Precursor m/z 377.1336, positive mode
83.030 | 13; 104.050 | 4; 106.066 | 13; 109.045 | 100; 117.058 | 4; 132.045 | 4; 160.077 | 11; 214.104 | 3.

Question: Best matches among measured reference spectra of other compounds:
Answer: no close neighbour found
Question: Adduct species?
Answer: [M+H]+
Question: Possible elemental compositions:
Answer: C20H25O3PS (+0.3 ppm), C13H21ClN6O5 (+0.3 ppm), C19H21FN2O3S (+1.7 ppm), C18H29ClO2S2 (-9.1 ppm); 130 CHNOPSFCl formulas within 10 ppm
Question: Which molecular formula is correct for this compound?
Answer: C19H21FN2O3S
Question: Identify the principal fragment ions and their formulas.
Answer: 109.045 C7H6F+, 104.050 C7H6N+
Question: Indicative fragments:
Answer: 109.045 = fluorobenzyl
Question: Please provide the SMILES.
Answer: CCN(Cc1cccc(F)c1)S(=O)(=O)c1ccc(N2CCCC2=O)cc1
Question: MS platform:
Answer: Bruker timsTOF Pro 2
Question: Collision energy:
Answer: 60 eV
Question: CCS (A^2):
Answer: 181.5
